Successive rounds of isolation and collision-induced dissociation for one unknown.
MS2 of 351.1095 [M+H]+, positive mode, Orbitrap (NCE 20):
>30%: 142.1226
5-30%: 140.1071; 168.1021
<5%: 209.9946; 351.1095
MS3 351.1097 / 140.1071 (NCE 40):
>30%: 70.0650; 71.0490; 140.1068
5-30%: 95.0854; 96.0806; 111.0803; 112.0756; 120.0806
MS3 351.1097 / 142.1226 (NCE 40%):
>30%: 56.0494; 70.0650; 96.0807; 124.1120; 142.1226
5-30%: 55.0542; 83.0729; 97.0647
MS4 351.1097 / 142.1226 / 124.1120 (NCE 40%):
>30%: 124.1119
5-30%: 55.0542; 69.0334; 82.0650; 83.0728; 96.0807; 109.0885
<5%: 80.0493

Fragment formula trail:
C13H18F3N4O2S+, minus C5H4F3N3OS gives C8H14NO+
C13H18F3N4O2S+, minus C5H2F3N3OS gives C8H16NO+, minus H2O gives C8H14N+
- Anyone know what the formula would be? C13H17F3N4O2S
- SMILES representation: O=C(Nc1nnc(CC(F)(F)F)s1)N1CCCC1C1CCCO1
